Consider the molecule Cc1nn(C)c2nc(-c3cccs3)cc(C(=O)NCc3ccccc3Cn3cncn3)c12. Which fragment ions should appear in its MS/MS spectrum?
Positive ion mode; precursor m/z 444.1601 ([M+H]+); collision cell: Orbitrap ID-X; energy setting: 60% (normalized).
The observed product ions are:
MAJOR (30-100%) | 228.059
MODERATE (5-30%) | 97.010, 187.032, 105.070, 213.036
MINOR (0-5%) | 160.021, 118.065, 121.065, 256.054, 184.087, 201.048
